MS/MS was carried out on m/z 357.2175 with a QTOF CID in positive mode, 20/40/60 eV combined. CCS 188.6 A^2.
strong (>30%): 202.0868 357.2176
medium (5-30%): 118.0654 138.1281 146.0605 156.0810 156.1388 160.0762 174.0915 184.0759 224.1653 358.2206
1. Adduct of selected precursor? [M+H]+
2. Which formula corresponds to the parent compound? C21H28N2O3
3. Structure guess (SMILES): C1N(C(=O)CCCc2ccc3c(c2)CC(=O)N3)C2CCCC2OC1(C)C
